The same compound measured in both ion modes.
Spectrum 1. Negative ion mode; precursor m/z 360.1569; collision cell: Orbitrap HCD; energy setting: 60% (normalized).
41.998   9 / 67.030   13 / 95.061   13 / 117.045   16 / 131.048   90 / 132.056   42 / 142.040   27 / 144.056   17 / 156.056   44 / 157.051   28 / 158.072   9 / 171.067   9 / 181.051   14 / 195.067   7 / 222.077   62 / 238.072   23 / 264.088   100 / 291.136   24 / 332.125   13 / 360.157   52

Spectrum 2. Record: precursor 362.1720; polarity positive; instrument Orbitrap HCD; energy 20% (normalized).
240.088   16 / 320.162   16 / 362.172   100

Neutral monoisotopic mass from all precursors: 361.1642 from 360.1569 as [M-H]-; 361.1647 from 362.1720 as [M+H]+.
Formula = C19H19N7O
Fragments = from the [M-H]- precursor, 291.136 C16H15N6-; 264.088 C14H10N5O-; 222.077 C12H8N5-; 132.056 C7H6N3-; 131.048 C7H5N3-
Smiles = CCn1cc(C2CC(=O)Nc3c2c(C)nn3-c2nc3ccccc3[nH]2)cn1
Name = 1-(1H-1,3-BENZODIAZOL-2-YL)-4-(1-ETHYL-1H-PYRAZOL-4-YL)-3-METHYL-1H,4H,5H,6H,7H-PYRAZOLO[3,4-B]PYRIDIN-6-ONE
